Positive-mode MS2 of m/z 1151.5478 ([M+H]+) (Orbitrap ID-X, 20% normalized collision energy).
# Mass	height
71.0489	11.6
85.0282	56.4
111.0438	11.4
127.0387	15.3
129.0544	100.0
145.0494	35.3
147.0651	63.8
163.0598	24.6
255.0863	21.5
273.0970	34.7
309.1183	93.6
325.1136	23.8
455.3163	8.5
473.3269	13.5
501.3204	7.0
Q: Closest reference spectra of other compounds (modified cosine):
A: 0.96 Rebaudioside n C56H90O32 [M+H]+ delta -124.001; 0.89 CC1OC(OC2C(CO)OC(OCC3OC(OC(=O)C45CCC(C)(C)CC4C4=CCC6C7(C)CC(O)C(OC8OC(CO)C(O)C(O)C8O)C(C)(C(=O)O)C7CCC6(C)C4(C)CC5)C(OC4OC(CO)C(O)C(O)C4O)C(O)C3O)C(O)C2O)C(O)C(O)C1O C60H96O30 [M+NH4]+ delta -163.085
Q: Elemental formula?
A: C54H86O26
Q: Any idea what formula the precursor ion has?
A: C54H87O26+
Q: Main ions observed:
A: 325.1136 C12H21O10+; 309.1183 C12H21O9+; 273.0970 C12H17O7+; 163.0598 C6H11O5+; 147.0651 C6H11O4+; 145.0494 C6H9O4+; 129.0544 C6H9O3+; 85.0282 C4H5O2+
Q: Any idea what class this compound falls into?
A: Terpene glycosides
Q: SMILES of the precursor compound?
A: CC1OC(OC2C(CO)OC(OCC3OC(OC(=O)C45CCC6(C)C(=CCC7C8(C)CC(O)C(O)C(C)(C(=O)O)C8CCC76C)C4CC(C)(C)CC5O)C(OC4OC(CO)C(O)C(O)C4O)C(O)C3O)C(O)C2O)C(O)C(O)C1O
